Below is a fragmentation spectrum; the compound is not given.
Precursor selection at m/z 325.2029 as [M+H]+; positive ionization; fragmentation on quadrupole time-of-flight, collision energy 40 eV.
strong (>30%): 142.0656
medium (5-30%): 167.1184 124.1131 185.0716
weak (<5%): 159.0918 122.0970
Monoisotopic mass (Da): 324.1950. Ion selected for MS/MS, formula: C19H25N4O+. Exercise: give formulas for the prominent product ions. 185.0716 C11H9N2O+, 167.1184 C9H15N2O+, 159.0918 C10H11N2+, 142.0656 C10H8N+, 124.1131 C8H14N+. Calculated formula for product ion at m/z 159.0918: C10H11N2+. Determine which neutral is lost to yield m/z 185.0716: C8H16N2. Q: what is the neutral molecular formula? C19H24N4O. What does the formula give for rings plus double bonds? 10. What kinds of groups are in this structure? tertiary amine; urea; benzene ring; pyridine; piperidine. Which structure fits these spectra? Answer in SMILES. C1(NC(=O)NCc2cccc3cccnc23)CCN(C2CC2)CC1. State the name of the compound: 1-(1-cyclopropylpiperidin-4-yl)-3-[(quinolin-8-yl)methyl]urea.
